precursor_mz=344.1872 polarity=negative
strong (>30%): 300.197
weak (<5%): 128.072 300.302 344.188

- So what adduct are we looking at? [M-H]-
- Anyone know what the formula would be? C20H27NO4
- Mass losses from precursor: CO2 (carbon dioxide) to 300.197
- Candidate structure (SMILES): CC1(C)CCc2ccccc2C(NC(=O)C2(C(=O)O)CCOCC2)C1
- Instrument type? Bruker timsTOF Pro 2
- Which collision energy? 20 eV
- Collision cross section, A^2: 190.1
